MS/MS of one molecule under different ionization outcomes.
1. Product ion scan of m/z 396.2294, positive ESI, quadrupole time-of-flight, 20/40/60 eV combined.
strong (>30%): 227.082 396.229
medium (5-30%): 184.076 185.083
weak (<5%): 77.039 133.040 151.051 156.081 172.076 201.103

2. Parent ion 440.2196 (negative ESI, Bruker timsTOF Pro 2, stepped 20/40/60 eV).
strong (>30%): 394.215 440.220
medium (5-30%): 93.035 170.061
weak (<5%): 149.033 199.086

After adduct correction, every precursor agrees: 395.2221 from 396.2294 as [M+H]+; 395.2214 from 440.2196 as [M+HCOO]-.
Which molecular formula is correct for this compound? C23H29N3O3. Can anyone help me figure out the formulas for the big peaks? from the [M+HCOO]- precursor, 394.215 C23H28N3O3-, 199.086 C12H11N2O-, 170.061 C11H8NO-, 93.035 C6H5O-. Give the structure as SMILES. O=C(NCc1ccc(Oc2ccccc2)nc1)NC1CCC2(CCOCC2)CC1. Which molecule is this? 1-{3-oxaspiro[5.5]undecan-9-yl}-3-[(6-phenoxypyridin-3-yl)methyl]urea.
